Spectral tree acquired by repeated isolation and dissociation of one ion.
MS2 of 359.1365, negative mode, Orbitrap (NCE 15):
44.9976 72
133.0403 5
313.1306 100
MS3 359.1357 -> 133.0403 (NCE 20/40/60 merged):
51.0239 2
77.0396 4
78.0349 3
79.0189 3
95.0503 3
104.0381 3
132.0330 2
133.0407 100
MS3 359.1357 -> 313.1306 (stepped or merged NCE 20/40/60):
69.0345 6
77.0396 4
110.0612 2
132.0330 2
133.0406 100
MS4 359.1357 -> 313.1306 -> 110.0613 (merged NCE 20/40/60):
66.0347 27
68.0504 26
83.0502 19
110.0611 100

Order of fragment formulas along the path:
C17H19N4O5- -(C10H14N2O4)-> C7H5N2O-
C17H19N4O5- -(CH2O2)-> C16H17N4O3- -(C10H9N3O2)-> C6H8NO-
Q: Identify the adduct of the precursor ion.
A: [M+HCOO]-
Q: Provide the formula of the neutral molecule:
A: C16H18N4O3
Q: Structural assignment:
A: Cc1noc(C)c1CC(=O)NCCn1cc(-c2ccoc2)cn1
